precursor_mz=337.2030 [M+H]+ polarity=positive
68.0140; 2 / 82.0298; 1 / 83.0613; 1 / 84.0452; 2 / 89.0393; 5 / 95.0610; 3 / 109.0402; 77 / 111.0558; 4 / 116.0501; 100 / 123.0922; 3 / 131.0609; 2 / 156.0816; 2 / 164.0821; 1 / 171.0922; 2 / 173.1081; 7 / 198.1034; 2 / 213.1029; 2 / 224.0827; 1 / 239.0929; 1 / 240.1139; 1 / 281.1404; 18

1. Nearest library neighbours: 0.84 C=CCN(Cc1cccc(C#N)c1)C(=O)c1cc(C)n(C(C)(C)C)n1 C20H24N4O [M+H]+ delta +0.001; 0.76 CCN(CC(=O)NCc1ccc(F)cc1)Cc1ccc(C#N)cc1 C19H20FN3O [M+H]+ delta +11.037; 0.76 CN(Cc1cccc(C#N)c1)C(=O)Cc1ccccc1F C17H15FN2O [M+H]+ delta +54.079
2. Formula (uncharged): C20H24N4O
3. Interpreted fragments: 281.1404 C16H17N4O+, 173.1081 C11H13N2+, 116.0501 C8H6N+, 109.0402 C5H5N2O+, 89.0393 C7H5+
4. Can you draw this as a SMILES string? C=CCN(Cc1cccc(C#N)c1)C(=O)c1cn(C(C)(C)C)nc1C
5. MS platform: Bruker timsTOF Pro 2
6. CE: 40 eV
7. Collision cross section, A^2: 187.5
